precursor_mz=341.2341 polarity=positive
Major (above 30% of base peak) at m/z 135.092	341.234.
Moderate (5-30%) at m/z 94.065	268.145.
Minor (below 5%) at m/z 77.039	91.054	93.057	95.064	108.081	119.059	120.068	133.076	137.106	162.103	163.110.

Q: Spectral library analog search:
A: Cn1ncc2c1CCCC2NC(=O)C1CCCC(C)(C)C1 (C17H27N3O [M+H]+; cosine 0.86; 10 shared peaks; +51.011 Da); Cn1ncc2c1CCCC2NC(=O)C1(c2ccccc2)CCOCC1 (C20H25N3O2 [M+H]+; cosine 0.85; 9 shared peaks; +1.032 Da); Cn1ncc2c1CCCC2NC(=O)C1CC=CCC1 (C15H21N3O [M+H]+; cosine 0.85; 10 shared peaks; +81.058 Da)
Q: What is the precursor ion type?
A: [M+H]+
Q: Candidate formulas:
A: C20H28N4O (+1.5 ppm), C20H36S2 (+2.9 ppm), C17H34F2O2S (+6.1 ppm), C12H29FN6O4 (+10.0 ppm); 22 CHNOPSFCl formulas within 10 ppm
Q: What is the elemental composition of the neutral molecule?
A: C20H28N4O
Q: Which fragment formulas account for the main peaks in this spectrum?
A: 268.145 C16H18N3O+; 135.092 C8H11N2+; 94.065 C6H8N+
Q: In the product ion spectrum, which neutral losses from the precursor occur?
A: C4H11N (diethylamine) to 268.145
Q: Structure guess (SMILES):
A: CCN(CC)C(=O)c1ccc(CNC2CCCc3c2cnn3C)cc1
Q: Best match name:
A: N,N-diethyl-4-{[(1-methyl-4,5,6,7-tetrahydro-1H-indazol-4-yl)amino]methyl}benzamide
Q: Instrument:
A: Bruker timsTOF Pro 2
Q: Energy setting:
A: 20/40/60 eV combined
Q: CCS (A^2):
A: 176.8
